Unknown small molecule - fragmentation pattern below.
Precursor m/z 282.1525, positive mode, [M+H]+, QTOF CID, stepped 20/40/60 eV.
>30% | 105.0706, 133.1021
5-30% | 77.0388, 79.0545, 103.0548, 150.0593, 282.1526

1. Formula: C15H23NO2S
2. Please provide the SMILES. c1(C)ccccc1CC(C)NCC1CCCS1(=O)=O
